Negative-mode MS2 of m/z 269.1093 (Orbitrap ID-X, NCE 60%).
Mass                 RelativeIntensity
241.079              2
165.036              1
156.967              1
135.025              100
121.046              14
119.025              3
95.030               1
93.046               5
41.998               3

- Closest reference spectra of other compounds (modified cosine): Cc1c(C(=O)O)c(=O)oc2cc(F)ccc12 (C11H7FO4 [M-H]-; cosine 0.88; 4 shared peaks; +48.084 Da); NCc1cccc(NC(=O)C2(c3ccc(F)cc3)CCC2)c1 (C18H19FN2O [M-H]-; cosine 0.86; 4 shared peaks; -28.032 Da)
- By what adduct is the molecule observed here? [M-H]-
- Formulas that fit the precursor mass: C6H13F3N8O (+0.5 ppm), C16H15FN2O (-1.0 ppm), C8H19FN4O3S (+1.4 ppm), C19H14N2 (+3.3 ppm), C9H12F2N8 (+4.7 ppm); 11 CHNOPSFCl formulas within 5 ppm
- Elemental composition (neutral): C16H15FN2O
- Assign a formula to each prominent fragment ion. 135.025 C8H4FO-, 121.046 C8H6F-, 93.046 C5H5N2-, 41.998 CNO-
- SMILES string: C1(C(=O)Nc2ccncc2)(c2ccc(F)cc2)CCC1
